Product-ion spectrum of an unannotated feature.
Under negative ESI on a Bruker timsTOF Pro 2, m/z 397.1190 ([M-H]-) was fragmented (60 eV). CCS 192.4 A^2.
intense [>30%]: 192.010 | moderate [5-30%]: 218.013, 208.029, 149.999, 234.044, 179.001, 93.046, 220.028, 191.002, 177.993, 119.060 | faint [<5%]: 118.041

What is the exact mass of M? 398.1258. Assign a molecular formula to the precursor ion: C19H18ClN6O2-. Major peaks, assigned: 218.013 C10H5ClN3O-, 208.029 C9H7ClN3O-, 149.999 C7H3ClN2-. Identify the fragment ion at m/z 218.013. C10H5ClN3O-. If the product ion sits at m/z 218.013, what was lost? C9H13N3O. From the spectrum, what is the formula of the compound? C19H19ClN6O2. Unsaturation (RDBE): 13. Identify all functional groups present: amide; tertiary amine; aniline nitrogen; benzene ring; pyridine; piperazine; pyrimidine. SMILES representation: NC(=O)c1cccnc1N1CCN(Cc2nc3ccc(Cl)cc3c(=O)[nH]2)CC1. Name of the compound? 2-{4-[(6-chloro-4-oxo-3,4-dihydroquinazolin-2-yl)methyl]piperazin-1-yl}pyridine-3-carboxamide.
